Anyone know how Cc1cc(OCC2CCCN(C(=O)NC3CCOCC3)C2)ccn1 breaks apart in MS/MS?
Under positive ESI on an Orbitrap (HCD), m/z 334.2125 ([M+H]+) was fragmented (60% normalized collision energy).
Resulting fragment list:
peak|m/z|norm. int.
1|44.0493|100
2|56.0493|4
3|69.0695|11
4|81.0695|4
5|91.0538|5
6|98.0960|62
7|110.0597|2
8|121.0644|8
9|188.0928|2
